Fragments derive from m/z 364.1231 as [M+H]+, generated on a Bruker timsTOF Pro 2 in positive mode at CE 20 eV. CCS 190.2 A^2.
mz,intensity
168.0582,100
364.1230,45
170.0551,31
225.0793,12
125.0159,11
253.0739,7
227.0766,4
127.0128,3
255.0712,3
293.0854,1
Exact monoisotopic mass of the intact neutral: 363.1150. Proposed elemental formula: C18H19ClFN3O2. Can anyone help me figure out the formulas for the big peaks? 253.0739 C12H14ClN2O2+, 225.0793 C11H14ClN2O+. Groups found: amide, tertiary amine, benzene ring, aryl fluoride, aryl chloride. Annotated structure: CN(CC(=O)NCC(=O)Nc1ccc(F)cc1)Cc1ccccc1Cl.
